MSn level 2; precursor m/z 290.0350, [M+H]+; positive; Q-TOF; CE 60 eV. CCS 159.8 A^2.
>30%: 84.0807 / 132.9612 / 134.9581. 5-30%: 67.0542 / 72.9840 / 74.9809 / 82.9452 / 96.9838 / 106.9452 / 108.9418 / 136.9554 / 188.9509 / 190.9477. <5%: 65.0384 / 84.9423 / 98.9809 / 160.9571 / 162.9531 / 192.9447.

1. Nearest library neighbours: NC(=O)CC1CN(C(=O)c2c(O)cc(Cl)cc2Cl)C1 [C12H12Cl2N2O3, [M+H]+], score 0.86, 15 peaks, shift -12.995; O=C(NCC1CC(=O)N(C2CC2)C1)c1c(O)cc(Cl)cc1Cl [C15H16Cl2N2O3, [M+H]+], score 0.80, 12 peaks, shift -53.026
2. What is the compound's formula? C12H13Cl2NO3
3. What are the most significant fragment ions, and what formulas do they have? 188.9509 C7H3Cl2O2+, 132.9612 C5H3Cl2+, 96.9838 C5H2Cl+, 84.0807 C5H10N+, 67.0542 C5H7+
4. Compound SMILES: O=C(NC1CCCC1O)c1cc(Cl)cc(Cl)c1O
